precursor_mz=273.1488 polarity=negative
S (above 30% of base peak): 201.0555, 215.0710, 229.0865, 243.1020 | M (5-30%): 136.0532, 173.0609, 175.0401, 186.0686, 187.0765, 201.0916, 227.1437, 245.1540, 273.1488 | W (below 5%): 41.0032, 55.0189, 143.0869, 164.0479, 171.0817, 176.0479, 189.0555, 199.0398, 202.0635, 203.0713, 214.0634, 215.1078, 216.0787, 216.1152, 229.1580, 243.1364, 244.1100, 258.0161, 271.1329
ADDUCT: [M-H]-
NEUTRAL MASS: 274.1569
FORMULA: C17H22O3
FRAGMENTS: 243.1020 C15H15O3-, 229.0865 C14H13O3-, 201.0555 C12H9O3-
CLASS: Carbonyl compounds
SMILES: CCC(C)C=C(C)C=Cc1cc(O)c(C)c(O)c1C=O
INSTRUMENT: Orbitrap ID-X
COLLISION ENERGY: NCE 45
